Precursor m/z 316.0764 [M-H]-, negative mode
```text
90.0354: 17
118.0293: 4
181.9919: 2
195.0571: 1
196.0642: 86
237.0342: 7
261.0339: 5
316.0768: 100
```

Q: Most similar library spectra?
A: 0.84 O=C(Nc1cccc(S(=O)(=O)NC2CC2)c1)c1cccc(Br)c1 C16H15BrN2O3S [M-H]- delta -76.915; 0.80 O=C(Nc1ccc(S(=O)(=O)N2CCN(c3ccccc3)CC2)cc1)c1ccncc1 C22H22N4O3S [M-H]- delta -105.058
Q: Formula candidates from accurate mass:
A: C15H15N3O3S (+0.8 ppm), C10H10F3N7O2 (-3.6 ppm), C14H20ClNO3S (-4.9 ppm), C9H17F2N3O5S (-6.4 ppm); 61 CHNOPSFCl formulas within 10 ppm
Q: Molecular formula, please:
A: C15H15N3O3S
Q: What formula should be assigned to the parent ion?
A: C15H14N3O3S-
Q: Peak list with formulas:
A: 237.0342 C10H9N2O3S-, 196.0642 C12H8N2O-, 90.0354 C6H4N-
Q: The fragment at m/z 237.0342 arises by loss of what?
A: C5H5N
Q: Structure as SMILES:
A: O=C(Nc1cccc(S(=O)(=O)NC2CC2)c1)c1ccccn1
Q: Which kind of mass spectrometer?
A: Bruker timsTOF Pro 2
Q: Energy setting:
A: stepped 20/40/60 eV
Q: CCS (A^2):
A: 175.7
